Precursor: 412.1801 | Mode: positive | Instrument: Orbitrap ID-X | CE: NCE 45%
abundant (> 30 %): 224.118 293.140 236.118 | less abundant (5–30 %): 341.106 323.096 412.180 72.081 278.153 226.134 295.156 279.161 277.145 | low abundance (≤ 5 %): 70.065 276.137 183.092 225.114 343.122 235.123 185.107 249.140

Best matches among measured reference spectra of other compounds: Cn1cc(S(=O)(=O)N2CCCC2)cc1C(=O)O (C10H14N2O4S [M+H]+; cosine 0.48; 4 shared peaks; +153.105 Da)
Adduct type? [M+H]+
How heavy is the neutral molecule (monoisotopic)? 411.1729
Formulas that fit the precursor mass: C21H25N5O2S (-0.2 ppm), C17H31Cl2F4NO (+2.3 ppm), C15H31Cl2N7S (-2.5 ppm), C10H28ClF2N9O2S (-3.7 ppm), C10H27F2N7O6S (+4.0 ppm); 56 CHNOPSFCl formulas within 5 ppm
Which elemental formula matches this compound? C21H25N5O2S
What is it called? 3-[3,5-DIMETHYL-4-(PYRROLIDINE-1-SULFONYL)-1H-PYRAZOL-1-YL]-6-(4-ETHYLPHENYL)PYRIDAZINE
Which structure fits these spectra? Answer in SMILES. CCc1ccc(-c2ccc(-n3nc(C)c(S(=O)(=O)N4CCCC4)c3C)nn2)cc1
